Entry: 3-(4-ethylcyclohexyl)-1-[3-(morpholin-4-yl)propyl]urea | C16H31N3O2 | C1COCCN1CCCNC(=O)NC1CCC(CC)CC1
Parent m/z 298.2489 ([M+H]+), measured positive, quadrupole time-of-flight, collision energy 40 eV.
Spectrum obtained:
Mass      rel_int   label
69.0704   3         C5H9+
73.0398   5         C2H5N2O+
100.0759  28        C5H10NO+
101.0713  25        C4H9N2O+
102.0916  5         C5H12NO+
126.0917  6         C7H12NO+
127.0881  3         C6H11N2O+
128.1073  35        C7H14NO+
145.1337  4         C7H17N2O+
171.1133  100       C8H15N2O2+
211.1810  30        C12H23N2O+
Ion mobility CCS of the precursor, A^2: 178.9
